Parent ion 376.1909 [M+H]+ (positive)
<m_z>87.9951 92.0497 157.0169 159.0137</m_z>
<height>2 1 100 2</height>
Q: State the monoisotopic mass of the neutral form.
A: 375.1826
Q: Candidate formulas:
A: C19H26ClN5O (+2.8 ppm), C14H31FNO7P (+3.7 ppm), C20H21N7O (+7.6 ppm); 65 CHNOPSFCl formulas within 10 ppm
Q: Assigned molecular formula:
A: C19H26ClN5O
Q: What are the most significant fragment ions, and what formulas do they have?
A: 157.0169 C6H6ClN2O+
Q: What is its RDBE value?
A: 9
Q: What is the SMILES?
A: Cc1c(Cl)c(C(=O)N2CCCC(N(C)Cc3ccccn3)CC2)nn1C
Q: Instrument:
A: Bruker timsTOF Pro 2
Q: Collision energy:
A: 60 eV
Q: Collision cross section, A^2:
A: 183.5
